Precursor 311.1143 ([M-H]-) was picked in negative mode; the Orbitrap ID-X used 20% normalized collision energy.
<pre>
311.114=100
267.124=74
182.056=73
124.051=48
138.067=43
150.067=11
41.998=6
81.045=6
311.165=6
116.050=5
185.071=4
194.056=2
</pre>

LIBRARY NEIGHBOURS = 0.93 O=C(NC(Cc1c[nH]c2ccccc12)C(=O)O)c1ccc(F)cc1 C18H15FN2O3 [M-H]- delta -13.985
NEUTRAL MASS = 312.1222
CANDIDATE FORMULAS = C16H16N4O3 (-2.1 ppm), C15H20O7 (+2.2 ppm), C13H22F2O4S (+2.9 ppm), C10H21ClN4O5 (+4.9 ppm); 22 CHNOPSFCl formulas within 5 ppm
FORMULA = C16H16N4O3
FRAGMENTS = 267.124 C15H15N4O-; 182.056 C7H8N3O3-; 150.067 C7H8N3O-; 138.067 C6H8N3O-; 124.051 C5H6N3O-; 116.050 C8H6N-; 81.045 C4H5N2-; 41.998 CNO-
SMILES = Cc1cc(C(=O)NC(Cc2c[nH]c3ccccc23)C(=O)O)n[nH]1
